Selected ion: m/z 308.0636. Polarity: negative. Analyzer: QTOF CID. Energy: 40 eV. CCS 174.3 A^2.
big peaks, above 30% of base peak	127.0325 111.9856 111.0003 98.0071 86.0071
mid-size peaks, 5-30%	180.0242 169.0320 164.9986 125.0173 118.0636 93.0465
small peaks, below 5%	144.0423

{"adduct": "[M-H]-", "formula": "C14H16ClN3OS", "smiles": "Cc1ncc(CNC(=O)NC(C)c2ccc(Cl)cc2)s1", "name": "1-[(1S)-1-(4-chlorophenyl)ethyl]-3-[(2-methyl-1,3-thiazol-5-yl)methyl]urea"}
